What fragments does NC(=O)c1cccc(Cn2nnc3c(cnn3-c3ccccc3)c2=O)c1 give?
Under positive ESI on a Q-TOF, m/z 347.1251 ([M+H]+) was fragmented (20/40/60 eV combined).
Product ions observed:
77.0394 14 C6H5+
79.0550 11 C6H7+
106.0657 26 C7H8N+
116.0502 7 C8H6N+
134.0606 100 C8H8NO+
171.0559 10
198.0665 4
204.0744 4
218.0844 4
219.0911 4
245.0916 3
246.1010 4
248.0829 8
274.0978 5
302.0933 7
330.0991 69 C18H12N5O2+
Collision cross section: 190.6
